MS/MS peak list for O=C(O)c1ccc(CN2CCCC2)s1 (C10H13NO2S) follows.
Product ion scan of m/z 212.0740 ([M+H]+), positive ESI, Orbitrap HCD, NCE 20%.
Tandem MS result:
70.0648	11
97.0104	12
141.0003	100
212.0742	24
